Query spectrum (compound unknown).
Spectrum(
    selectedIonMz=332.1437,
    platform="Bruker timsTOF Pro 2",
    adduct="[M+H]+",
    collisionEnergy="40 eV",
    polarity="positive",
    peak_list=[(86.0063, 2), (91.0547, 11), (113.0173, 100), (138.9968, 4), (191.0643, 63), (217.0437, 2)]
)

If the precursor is [M+H]+, then M = 332.1437 - 1.0073 = 331.1364 Da.
Accurate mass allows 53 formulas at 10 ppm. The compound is C17H21N3O2S (+2.9 ppm, 9 rings plus double bonds).
Given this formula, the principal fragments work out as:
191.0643 C10H11N2S+, loss of C7H11NO2
138.9968 C5H3N2OS+, loss of C12H19NO
113.0173 C4H5N2S+, loss of C13H17NO2
91.0547 C7H7+, loss of C10H15N3O2S; benzyl/tropylium
Structural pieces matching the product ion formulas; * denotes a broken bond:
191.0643 *Nc1nc(Cc2ccccc2)cs1
138.9968 *Cc1csc(NC(*)=O)n1
113.0173 *Cc1csc(N*)n1
91.0547 *Cc1ccccc1
So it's O=C(Nc1nc(Cc2ccccc2)cs1)NC1CCC(O)CC1, which fits C17H21N3O2S.
